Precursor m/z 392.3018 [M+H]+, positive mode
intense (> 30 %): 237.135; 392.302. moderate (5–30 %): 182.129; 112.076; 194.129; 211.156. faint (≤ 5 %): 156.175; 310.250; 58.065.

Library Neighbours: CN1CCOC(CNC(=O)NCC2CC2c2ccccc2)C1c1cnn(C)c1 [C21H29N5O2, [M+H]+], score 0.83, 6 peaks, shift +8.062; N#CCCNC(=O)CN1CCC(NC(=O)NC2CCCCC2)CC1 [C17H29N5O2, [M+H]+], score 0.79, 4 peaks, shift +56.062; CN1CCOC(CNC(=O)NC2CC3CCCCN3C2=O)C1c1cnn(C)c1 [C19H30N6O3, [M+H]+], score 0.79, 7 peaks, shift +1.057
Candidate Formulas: C21H37N5O2 (-0.5 ppm), C21H45NOS2 (+0.7 ppm), C16H38ClN9 (+1.7 ppm), C18H38FN5O3 (-3.4 ppm), C19H42N3O3P (-4.7 ppm); 6 CHNOPSFCl formulas within 5 ppm
Formula: C21H37N5O2
Fragments: 237.135 C11H17N4O2+, 211.156 C10H19N4O+, 194.129 C10H16N3O+, 182.129 C9H16N3O+, 112.076 C6H10NO+
Smiles: CCC1(CC)CCC(NC(=O)NCC2OCCN(C)C2c2cnn(C)c2)CC1
Instrument: Orbitrap ID-X
Collision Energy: 15% (normalized)
